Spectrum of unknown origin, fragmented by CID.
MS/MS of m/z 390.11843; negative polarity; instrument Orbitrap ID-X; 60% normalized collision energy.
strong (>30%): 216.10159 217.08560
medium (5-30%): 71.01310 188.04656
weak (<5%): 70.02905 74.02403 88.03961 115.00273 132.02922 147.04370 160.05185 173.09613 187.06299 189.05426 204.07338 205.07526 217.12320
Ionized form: [M-H]-. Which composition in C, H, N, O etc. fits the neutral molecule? C19H21NO8. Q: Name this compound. EiM07-16913. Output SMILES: CCCc1cc(=O)oc2c(C)c(OCC(=O)NC(CC(=O)O)C(=O)O)ccc12.
